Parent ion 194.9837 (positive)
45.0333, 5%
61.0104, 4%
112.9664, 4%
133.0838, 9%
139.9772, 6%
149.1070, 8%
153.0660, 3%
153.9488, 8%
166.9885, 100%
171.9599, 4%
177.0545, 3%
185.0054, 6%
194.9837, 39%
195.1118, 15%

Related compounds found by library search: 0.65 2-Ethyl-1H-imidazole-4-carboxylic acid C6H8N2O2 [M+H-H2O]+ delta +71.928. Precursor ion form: [M+H-H2O]+. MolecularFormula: C5H3F3N2O2S. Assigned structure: Nc1nc(C(=O)O)c(C(F)(F)F)s1. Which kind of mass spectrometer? Orbitrap ID-X. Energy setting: NCE 20.
